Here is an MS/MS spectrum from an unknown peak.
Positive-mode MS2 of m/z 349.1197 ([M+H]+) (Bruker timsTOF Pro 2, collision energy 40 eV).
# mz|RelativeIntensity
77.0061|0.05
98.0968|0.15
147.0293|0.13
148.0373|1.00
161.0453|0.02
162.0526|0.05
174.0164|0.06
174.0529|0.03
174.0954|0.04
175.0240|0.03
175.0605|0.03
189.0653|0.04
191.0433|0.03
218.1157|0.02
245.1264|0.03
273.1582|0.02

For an [M+H]+ ion, the uncharged species has mass 349.1197 - 1.0073 = 348.1124 Da.
98 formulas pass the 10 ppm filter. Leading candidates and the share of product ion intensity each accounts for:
C8H19F3N8S2 -0.6 ppm, 99%
C15H19F3N2O2S +1.4 ppm, 100%
C13H16N8O2S +2.1 ppm, 100%
C11H21N6O3PS -2.7 ppm, 98%
Explained-intensity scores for C15H19F3N2O2S and C13H16N8O2S are indistinguishable; the molecular formula is C15H19F3N2O2S (+1.4 ppm, RDBE 6).
My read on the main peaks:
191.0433 C7H6F3N2O+, loss of C8H14OS
174.0954 C8H16NOS+, loss of C7H4F3NO
174.0164 C7H3F3NO+, loss of C8H17NOS
148.0373 C6H5F3N+, loss of C9H15NO2S
98.0968 C6H12N+, loss of C9H8F3NO2S
77.0061 C2H5OS+, loss of C13H15F3N2O
Here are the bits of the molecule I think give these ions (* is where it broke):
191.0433 *N(*)C(=O)c1ccncc1C(F)(F)F
174.0954 *N1CCS(=O)C(CC)(CC)C1
174.0164 *C(=O)c1ccncc1C(F)(F)F
148.0373 *c1ccncc1C(F)(F)F
Top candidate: 2,2-diethyl-4-[3-(trifluoromethyl)pyridine-4-carbonyl]-1lambda4-thiomorpholin-1-one, C15H19F3N2O2S, SMILES CCC1(CC)CN(C(=O)c2ccncc2C(F)(F)F)CCS1=O
